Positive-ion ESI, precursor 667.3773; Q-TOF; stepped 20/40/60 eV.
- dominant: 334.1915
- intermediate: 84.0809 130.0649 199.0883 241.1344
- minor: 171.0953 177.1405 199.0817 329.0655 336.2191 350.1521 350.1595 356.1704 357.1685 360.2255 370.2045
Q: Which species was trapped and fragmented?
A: [2M+H]+
Q: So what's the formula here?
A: C21H23N3O
Q: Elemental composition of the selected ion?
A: C42H47N6O2+
Q: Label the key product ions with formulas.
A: 334.1915 C21H24N3O+, 241.1344 C15H17N2O+, 199.0883 C12H11N2O+, 130.0649 C9H8N+, 84.0809 C5H10N+
Q: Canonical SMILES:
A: O=C(Cc1c[nH]c2ccccc12)N1CCC(Nc2ccccc2)CC1
Q: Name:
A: 2-(1H-indol-3-yl)-1-[4-(phenylamino)piperidin-1-yl]ethan-1-one
